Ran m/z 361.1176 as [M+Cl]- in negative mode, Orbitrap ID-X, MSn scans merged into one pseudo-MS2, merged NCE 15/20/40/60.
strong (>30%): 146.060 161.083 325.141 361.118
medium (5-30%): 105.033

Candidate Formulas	C21H20F2O (-0.1 ppm), C11H19ClN10 (-0.2 ppm), C14H28FO3PS (+0.4 ppm), C16H18N6O2 (-2.8 ppm), C10H23ClN6O4 (+3.9 ppm); 25 CHNOPSFCl formulas within 5 ppm
Formula	C16H18N6O2
Smiles	COc1ncccc1CNC(=O)Nc1cnc2c(c1)c(C)nn2C
